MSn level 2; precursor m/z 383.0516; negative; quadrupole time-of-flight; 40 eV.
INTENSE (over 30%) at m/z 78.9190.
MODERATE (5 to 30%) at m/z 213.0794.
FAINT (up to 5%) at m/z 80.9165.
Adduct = [M-H]-
Formula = C18H17BrN4O
Diagnostic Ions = 78.9190 = bromide
Groups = amide, benzene ring, pyridine, pyrazole, aryl bromide
Smiles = n1(-c2ccc(NC(=O)c3cc(C)ccc3Br)cn2)nc(C)cc1C
